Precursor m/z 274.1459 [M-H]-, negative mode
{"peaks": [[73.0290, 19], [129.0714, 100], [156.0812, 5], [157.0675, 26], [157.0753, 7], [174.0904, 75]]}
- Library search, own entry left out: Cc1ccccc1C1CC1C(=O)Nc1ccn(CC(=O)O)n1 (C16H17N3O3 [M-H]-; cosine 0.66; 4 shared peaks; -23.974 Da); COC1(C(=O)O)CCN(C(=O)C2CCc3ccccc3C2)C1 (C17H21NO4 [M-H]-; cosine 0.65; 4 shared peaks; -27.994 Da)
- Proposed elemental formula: C16H21NO3
- Major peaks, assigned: 157.0675 C11H9O-; 129.0714 C10H9-; 73.0290 C3H5O2-
- SMILES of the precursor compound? CC(NC(=O)C1CCc2ccccc2C1)C(C)C(=O)O
- Instrument: Bruker timsTOF Pro 2
- Collision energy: 60 eV
- Collision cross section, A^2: 172.3
